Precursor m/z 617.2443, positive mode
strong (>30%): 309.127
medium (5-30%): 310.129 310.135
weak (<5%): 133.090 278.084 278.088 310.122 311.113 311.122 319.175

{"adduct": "[2M+H]+", "neutral_mass": "308.1195", "formula": "C15H20N2O3S", "fragments": "309.127 C15H21N2O3S+", "groups": "secondary amine; sulfonamide; benzene ring; furan", "smiles": "CNCc1ccc(CNS(=O)(=O)c2cc(C)oc2C)cc1", "instrument": "Bruker timsTOF Pro 2", "collision_energy": "20 eV", "ccs": "242.5"}
